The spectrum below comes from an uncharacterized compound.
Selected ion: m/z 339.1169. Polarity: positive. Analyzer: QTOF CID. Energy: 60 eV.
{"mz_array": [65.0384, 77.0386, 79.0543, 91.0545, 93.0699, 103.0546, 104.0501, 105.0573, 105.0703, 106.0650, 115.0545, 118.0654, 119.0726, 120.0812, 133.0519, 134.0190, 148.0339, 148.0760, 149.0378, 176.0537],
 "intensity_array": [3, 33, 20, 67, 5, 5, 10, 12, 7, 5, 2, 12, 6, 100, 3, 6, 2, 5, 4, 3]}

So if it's [M+H]+, the molecule itself is 339.1169 - 1.0073 = 338.1096 Da.
Taking C19H18N2O2S from the 80 candidates at 10 ppm (+2.1 ppm error, RDBE 12).
The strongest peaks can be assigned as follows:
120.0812 C8H10N+, loss of C11H9NO2S
105.0573 C7H7N+, loss of C12H12NO2S
91.0545 C7H7+, loss of C12H12N2O2S
79.0543 C6H7+, loss of C13H12N2O2S
77.0386 C6H5+, loss of C13H14N2O2S; phenyl
Portions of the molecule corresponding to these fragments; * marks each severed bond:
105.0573 *N(C)c1ccccc1
91.0545 *c1ccc(C)cc1
79.0543 *c1ccccc1
77.0386 *c1ccccc1
Here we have N-methyl-2-[4-(4-methylphenyl)-2-oxo-2,3-dihydro-1,3-thiazol-3-yl]-N-phenylacetamide, C19H18N2O2S, whose SMILES is Cc1ccc(-c2csc(=O)n2CC(=O)N(C)c2ccccc2)cc1.
